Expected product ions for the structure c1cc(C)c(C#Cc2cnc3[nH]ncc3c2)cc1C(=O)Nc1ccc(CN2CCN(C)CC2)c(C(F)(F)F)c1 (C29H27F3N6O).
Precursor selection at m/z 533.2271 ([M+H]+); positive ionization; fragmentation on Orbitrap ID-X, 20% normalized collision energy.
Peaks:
Ion m/z:
101.107,260.081,533.227,433.128,99.091
abundance:
100,81,34,19,7
